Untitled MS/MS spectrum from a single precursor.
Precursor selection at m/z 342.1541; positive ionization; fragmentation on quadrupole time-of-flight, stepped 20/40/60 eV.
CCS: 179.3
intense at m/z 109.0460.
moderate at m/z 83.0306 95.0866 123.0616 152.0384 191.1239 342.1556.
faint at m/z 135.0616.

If [M+H]+ is correct, the neutral compound is 342.1541 - 1.0073 = 341.1468 Da.
Elemental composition C17H24FNO3S (+2.1 ppm, RDBE 6), picked from 44 formulas within 10 ppm.
Product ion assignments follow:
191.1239 C13H16F+, loss of C4H9NO3S
152.0384 C4H10NO3S+, loss of C13H15F
123.0616 C8H8F+, loss of C9H17NO3S
109.0460 C7H6F+, loss of C10H19NO3S; fluorobenzyl
95.0866 C7H11+, loss of C10H14FNO3S
Hence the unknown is O=S(=O)(CC)CC(=O)NCC1(c2ccc(F)cc2)CCCCC1, corresponding to C17H24FNO3S.
